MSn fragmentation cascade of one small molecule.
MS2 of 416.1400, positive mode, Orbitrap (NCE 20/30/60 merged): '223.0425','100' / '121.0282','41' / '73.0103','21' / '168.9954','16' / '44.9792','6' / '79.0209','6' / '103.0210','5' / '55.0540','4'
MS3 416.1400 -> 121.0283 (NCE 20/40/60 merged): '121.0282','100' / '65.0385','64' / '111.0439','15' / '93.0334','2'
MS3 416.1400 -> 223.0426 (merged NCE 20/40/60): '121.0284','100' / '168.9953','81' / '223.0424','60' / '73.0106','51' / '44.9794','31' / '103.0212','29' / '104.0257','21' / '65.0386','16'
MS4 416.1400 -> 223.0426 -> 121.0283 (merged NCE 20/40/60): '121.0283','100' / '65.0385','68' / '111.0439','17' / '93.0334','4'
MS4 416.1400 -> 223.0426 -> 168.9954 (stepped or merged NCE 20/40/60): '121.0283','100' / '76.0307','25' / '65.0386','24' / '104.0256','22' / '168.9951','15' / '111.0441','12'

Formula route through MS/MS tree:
C19H22N5O4S+ -(C8H11N5O)-> C11H11O3S+ -(C4H6)-> C7H5O3S+
Question: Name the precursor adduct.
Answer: [M+H]+
Question: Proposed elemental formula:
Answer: C19H21N5O4S
Question: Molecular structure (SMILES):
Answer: c1(NC(=O)c2ccc(S(=O)(=O)CC3CC3)cc2)[nH]nc(N2CCOCC2)c1C#N
